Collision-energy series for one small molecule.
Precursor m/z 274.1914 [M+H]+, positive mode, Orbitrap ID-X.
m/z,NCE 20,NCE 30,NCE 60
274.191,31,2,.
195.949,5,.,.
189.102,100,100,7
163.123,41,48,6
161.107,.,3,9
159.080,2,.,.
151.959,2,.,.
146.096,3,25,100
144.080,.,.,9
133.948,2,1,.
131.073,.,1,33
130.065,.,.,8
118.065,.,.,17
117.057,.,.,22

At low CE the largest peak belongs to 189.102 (C11H13N2O+); by high CE, 146.096 (C10H12N+) is largest.
{"fragments": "189.102 C11H13N2O+, 163.123 C10H15N2+, 146.096 C10H12N+, 131.073 C9H9N+, 118.065 C8H8N+, 117.057 C8H7N+", "formula": "C16H23N3O", "smiles": "O=C(NC1CCCC1)N1CCC(c2ccccn2)CC1"}
